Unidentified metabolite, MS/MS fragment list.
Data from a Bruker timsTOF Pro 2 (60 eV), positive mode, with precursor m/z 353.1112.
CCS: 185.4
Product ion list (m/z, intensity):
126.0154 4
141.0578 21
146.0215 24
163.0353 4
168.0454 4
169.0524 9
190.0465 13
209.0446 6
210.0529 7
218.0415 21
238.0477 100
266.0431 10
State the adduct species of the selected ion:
[M+H]+
What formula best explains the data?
C17H15F3N2O3
Structure, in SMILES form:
c1(C(F)(F)F)ccc(Oc2ccc(C(=O)NC3CCOC3)cc2)nc1
Identify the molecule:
N-(oxolan-3-yl)-4-{[5-(trifluoromethyl)pyridin-2-yl]oxy}benzamide
